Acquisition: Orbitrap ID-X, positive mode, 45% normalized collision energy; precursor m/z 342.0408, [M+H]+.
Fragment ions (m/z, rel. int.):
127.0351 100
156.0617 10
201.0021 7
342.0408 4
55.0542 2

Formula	C14H14BrF2N3
Smiles	Fc1ccc(CN2CC(Cn3cc(Br)cn3)C2)cc1F
